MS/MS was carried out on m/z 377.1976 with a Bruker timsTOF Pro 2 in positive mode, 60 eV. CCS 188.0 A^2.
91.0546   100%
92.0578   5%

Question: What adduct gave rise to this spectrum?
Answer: [M+H]+
Question: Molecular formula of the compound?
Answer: C22H24N4O2
Question: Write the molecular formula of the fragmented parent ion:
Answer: C22H25N4O2+
Question: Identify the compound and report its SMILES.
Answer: Cn1cc(CC2CCN(C(=O)c3cccn(Cc4ccccc4)c3=O)C2)cn1
